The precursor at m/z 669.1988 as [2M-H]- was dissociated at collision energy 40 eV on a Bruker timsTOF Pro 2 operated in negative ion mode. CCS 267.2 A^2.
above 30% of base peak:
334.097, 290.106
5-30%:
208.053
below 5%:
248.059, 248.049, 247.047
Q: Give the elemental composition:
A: C16H18ClN3O3
Q: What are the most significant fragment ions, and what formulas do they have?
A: 334.097 C16H17ClN3O3-, 290.106 C15H17ClN3O-, 208.053 C11H11ClNO-
Q: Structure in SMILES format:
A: Clc1cccc(CN(C(=O)Cn2cc(C(=O)O)cn2)C(C)C)c1
